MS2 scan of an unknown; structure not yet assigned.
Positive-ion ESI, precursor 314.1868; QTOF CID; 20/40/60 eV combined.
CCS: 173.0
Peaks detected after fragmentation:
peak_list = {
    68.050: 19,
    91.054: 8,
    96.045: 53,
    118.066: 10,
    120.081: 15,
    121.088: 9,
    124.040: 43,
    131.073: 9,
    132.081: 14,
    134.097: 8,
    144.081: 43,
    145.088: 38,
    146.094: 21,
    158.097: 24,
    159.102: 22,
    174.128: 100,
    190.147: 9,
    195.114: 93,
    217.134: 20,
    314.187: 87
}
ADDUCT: [M+H]+
NEUTRAL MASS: 313.1790
PRECURSOR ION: C18H24N3O2+
FRAGMENTS: 195.114 C10H15N2O2+; 174.128 C12H16N+; 96.045 C5H6NO+
FORMULA: C18H23N3O2
RDBE: 9
GROUPS: amide; aniline nitrogen; benzene ring
SMILES: CCC1CN(C)c2ccccc2CN1C(=O)c1oc(C)nc1C
